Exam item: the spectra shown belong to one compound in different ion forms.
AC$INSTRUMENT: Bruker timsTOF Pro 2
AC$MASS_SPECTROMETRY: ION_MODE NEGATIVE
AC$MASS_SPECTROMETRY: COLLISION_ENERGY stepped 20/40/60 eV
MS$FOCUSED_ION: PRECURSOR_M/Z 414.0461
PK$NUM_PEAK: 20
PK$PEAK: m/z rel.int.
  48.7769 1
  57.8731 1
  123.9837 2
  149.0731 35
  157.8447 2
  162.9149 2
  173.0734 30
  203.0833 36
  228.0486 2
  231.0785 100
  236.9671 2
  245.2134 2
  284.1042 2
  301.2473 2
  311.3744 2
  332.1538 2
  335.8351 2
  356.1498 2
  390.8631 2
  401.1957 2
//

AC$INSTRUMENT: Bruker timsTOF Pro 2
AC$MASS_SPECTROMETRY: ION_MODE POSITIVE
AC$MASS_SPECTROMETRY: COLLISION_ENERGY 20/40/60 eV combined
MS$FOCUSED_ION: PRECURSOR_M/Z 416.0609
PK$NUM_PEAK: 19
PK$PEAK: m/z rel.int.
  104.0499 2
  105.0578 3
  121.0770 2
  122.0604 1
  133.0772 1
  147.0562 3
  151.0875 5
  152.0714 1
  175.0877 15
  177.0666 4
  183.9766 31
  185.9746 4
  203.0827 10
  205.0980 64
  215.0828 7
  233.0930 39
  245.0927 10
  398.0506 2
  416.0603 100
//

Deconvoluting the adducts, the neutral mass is 415.0534 from 414.0461 as [M-H]-, 415.0536 from 416.0609 as [M+H]+.
Q: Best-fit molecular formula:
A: C19H18BrN3O3
Q: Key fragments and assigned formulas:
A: from the [M+H]+ precursor, 233.0930 C12H13N2O3+; 205.0980 C11H13N2O2+; 203.0827 C11H11N2O2+; 183.9766 C7H7BrN+; 175.0877 C10H11N2O+
Q: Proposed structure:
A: O=C(Nc1cnc2c(c1)COCC2)C1CC(=O)N(c2ccccc2Br)C1
